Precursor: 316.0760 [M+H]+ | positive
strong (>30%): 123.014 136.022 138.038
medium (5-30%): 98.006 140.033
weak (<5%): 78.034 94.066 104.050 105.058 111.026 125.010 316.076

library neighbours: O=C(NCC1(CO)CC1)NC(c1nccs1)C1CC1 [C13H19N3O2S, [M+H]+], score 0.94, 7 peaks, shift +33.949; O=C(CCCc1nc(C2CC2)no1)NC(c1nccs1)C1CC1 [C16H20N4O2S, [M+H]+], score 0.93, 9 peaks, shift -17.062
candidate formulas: C8H19ClN5O2PS (+0.5 ppm), C15H13N3O3S (+3.1 ppm), C10H19FNO5PS (-5.8 ppm); 62 CHNOPSFCl formulas within 10 ppm
formula: C15H13N3O3S
smiles: O=C(NC(c1nccs1)C1CC1)c1cc(-c2ccco2)on1
instrument: Bruker timsTOF Pro 2
collision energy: stepped 20/40/60 eV
ccs: 173.2
